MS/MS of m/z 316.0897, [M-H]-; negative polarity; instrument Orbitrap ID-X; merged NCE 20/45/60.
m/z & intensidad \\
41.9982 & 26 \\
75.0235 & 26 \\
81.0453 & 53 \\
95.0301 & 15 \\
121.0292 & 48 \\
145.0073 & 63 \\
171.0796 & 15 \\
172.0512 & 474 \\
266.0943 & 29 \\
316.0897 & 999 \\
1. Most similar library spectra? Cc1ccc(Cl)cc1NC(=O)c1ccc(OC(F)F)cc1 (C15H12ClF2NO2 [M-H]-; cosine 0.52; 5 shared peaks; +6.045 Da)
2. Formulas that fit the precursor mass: C9H21FN3O4PS (-1.5 ppm), C16H13F2N3O2 (-1.9 ppm), C7H15F3N7O2P (-2.3 ppm), C9H18F3N5S2 (+4.4 ppm); 31 CHNOPSFCl formulas within 5 ppm
3. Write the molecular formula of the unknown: C16H13F2N3O2
4. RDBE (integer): 11
5. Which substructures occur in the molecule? amide; benzene ring; pyrazole
6. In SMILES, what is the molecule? [nH]1nc2cc(NC(=O)c3cccc(OC(F)F)c3)ccc2c1C
